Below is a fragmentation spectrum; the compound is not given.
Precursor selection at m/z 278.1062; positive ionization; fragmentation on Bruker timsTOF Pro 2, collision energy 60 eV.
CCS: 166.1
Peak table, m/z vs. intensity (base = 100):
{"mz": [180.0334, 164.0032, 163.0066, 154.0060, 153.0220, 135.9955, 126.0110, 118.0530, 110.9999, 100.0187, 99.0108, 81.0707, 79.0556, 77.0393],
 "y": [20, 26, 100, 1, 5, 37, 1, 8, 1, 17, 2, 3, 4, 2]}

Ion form [M+H]+; neutral M computed as 278.1062 - 1.0073 = 277.0989.
Taking C14H16ClN3O from the 28 candidates at 10 ppm (+2.6 ppm error, RDBE 8).
Peak-by-peak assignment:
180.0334 C8H7ClN3+, loss of C6H10O
163.0066 C8H4ClN2+, loss of C6H13NO
81.0707 C6H9+, loss of C8H8ClN3O
79.0556 C6H7+, loss of C8H10ClN3O
Annotation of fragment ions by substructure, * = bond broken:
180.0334 *Nc1ncnc2cc(Cl)ccc12
163.0066 *c1ncnc2cc(Cl)ccc12
81.0707 *C1CCC(*)CC1
79.0556 *C1CCC(*)CC1
Identified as c1(Cl)ccc2c(NC3CCC(O)CC3)ncnc2c1 (molecular formula C14H16ClN3O).
